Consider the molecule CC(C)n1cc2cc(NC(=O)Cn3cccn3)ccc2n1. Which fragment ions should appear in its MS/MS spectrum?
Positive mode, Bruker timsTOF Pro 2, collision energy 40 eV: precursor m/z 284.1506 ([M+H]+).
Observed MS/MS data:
81.045 <100> (C4H5N2+); 119.061 <9> (C7H7N2+); 134.072 <8> (C7H8N3+); 146.072 <58> (C8H8N3+); 147.056 <15>; 157.040 <4> (C9H5N2O+); 159.043 <3> (C8H5N3O+); 160.051 <8> (C8H6N3O+); 174.067 <13> (C9H8N3O+); 242.105 <10> (C12H12N5O+)
CCS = 172.1
